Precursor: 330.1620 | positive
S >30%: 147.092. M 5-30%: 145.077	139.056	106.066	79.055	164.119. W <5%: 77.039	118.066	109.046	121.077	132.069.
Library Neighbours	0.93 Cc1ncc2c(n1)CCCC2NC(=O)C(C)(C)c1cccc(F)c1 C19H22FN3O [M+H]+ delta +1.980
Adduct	[M+H]+
Formula	C18H20FN3O2
Precursor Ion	C18H21FN3O2+
Fragments	139.056 C8H8FO+, 106.066 C7H8N+
Rdbe	10
Groups	amide, methoxy, benzene ring, pyrimidine, aryl fluoride
Smiles	COc1ccc(F)cc1CC(=O)NC1CCCc2nc(C)ncc21
Instrument	Bruker timsTOF Pro 2
Collision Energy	40 eV
Ccs	174.8
